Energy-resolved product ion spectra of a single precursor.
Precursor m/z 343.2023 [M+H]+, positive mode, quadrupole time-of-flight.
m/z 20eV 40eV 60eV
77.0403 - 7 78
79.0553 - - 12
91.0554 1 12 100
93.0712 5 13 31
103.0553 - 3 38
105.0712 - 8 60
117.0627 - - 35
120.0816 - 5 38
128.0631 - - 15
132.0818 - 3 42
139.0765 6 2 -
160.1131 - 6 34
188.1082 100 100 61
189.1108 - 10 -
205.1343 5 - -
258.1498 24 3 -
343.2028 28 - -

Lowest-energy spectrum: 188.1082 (C12H14NO+) on top. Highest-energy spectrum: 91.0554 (C7H7+) on top.
Q: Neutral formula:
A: C20H26N2O3
Q: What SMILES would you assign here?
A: O=C(NCc1ccc(CN2CCCC2=O)cc1)C1CC12CCOCC2
Q: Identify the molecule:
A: N-({4-[(2-oxopyrrolidin-1-yl)methyl]phenyl}methyl)-6-oxaspiro[2.5]octane-1-carboxamide
